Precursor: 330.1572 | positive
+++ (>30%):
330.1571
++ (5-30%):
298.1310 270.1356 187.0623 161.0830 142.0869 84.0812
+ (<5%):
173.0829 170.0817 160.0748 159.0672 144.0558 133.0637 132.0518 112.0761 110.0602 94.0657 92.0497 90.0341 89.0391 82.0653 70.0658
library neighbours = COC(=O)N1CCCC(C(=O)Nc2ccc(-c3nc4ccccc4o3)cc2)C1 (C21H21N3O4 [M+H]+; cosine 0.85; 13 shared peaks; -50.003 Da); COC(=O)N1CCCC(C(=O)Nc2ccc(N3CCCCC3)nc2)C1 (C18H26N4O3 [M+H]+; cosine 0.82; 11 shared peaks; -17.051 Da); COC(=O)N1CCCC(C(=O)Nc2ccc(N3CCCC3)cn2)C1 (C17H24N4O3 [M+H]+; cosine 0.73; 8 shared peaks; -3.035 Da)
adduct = [M+H]+
formula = C16H19N5O3
precursor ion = C16H20N5O3+
diagnostic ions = 84.0812 = tetrahydropyridinium (piperidine type)
smiles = COC(=O)N1CCCC(C(=O)Nc2cccc(-n3cnnc3)c2)C1
instrument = Bruker timsTOF Pro 2
collision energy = stepped 20/40/60 eV
ccs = 184.7
